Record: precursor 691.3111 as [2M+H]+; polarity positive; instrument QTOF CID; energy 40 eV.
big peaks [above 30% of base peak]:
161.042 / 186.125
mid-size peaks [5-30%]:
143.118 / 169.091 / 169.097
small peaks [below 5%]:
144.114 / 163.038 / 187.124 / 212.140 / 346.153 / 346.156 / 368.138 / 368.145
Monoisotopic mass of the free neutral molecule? 345.1511
Molecular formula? C18H23N3O2S
Structure, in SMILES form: CC(=O)N1CCCN(C(=O)NC(C)c2csc3ccccc23)CC1
